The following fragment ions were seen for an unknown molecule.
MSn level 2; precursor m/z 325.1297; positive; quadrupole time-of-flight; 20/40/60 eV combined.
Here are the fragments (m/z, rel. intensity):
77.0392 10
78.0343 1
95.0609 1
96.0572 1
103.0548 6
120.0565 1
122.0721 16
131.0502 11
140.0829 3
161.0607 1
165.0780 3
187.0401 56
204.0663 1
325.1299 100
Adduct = [M+H]+
Formula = C17H16N4O3
Smiles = O=C(NC1CCc2ncnn2C1)c1ccc(Oc2ccccc2)o1
